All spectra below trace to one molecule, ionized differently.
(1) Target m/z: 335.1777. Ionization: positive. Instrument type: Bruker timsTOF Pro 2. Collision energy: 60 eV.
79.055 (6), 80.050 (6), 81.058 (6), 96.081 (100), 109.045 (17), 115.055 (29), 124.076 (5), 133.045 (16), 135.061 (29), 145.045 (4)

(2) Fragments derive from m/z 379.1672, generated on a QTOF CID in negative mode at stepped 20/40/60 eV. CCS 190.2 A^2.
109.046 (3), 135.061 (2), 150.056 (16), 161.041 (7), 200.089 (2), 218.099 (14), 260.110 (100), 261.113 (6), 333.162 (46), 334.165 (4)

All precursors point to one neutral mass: 334.1704 from 335.1777 as [M+H]+, 334.1690 from 379.1672 as [M+HCOO]-.
Formula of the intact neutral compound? C18H23FN2O3. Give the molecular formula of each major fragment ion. from the [M+HCOO]- precursor, 333.162 C18H22FN2O3-, 260.110 C15H15FNO2-, 218.099 C13H13FNO-, 161.041 C10H6FO-, 150.056 C8H8NO2-. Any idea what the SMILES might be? CNC(=O)CC1(O)CCCN(C(=O)CC=Cc2ccc(F)cc2)C1.
